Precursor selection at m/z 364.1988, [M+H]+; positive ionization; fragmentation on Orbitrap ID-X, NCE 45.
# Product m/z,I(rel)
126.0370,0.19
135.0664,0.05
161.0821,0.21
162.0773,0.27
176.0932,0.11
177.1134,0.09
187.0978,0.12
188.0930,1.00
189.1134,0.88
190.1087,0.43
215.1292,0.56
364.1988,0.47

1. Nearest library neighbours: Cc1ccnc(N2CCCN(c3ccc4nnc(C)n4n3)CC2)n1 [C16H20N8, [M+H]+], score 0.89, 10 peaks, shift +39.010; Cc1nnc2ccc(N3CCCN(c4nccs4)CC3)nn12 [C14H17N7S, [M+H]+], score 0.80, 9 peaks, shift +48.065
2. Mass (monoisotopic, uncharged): 363.1920
3. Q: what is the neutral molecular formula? C18H21N9
4. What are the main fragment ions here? 215.1292 C12H15N4+; 190.1087 C9H12N5+; 189.1134 C10H13N4+; 188.0930 C9H10N5+; 187.0978 C10H11N4+; 176.0932 C8H10N5+; 162.0773 C7H8N5+; 161.0821 C8H9N4+
5. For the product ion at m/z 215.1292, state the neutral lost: C6H7N5
6. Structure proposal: c1(N2CCCN(c3nccn4nc(C)cc34)CC2)ccc2nnc(C)n2n1
